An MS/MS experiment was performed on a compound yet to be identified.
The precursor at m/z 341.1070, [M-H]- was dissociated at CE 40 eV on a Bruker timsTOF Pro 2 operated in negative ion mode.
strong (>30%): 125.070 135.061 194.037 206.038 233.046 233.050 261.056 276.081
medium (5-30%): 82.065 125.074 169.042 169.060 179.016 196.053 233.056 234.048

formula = C16H20ClFN2O3
smiles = CC(C)(C(=O)N1CCCC(O)(C(N)=O)C1)c1ccc(Cl)cc1F
name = 1-[2-(4-chloro-2-fluorophenyl)-2-methylpropanoyl]-3-hydroxypiperidine-3-carboxamide
